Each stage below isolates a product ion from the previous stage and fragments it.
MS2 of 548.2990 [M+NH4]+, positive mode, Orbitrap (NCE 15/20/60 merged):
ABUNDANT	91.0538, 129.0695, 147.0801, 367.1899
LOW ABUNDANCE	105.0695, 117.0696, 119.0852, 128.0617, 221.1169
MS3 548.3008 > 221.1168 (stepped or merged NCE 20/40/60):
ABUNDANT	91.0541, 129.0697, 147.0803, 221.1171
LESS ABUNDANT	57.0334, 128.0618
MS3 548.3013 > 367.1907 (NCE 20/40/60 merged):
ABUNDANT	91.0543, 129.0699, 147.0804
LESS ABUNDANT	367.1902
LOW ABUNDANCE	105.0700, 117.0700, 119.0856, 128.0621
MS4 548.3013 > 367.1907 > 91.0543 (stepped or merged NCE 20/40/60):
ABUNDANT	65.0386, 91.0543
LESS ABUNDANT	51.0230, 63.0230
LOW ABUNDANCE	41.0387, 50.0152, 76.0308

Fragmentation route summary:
C33H42NO6+ -(C20H25NO3)-> C13H17O3+
C33H42NO6+ -(C10H15NO2)-> C23H27O4+ -(C16H20O4)-> C7H7+
formula	C33H38O6
smiles	O(C(=O)CCCc1ccccc1)C(COC(=O)CCCc1ccccc1)COC(=O)CCCc1ccccc1
name	Glycerol phenylbutyrate
